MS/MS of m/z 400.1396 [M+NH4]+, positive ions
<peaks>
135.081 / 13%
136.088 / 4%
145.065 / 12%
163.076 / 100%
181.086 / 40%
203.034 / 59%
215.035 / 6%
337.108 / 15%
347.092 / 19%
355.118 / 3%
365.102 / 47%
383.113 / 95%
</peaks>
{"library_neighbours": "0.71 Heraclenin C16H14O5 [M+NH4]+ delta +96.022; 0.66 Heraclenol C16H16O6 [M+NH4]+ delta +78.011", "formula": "C21H18O7", "class": "Furanocoumarins", "smiles": "CC1=CC(CC2(C)OC2COc2c3occc3cc3ccc(=O)oc23)OC1=O", "name": "2',3'-Epoxyindicolactone", "instrument": "Orbitrap ID-X", "collision_energy": "NCE 15%"}
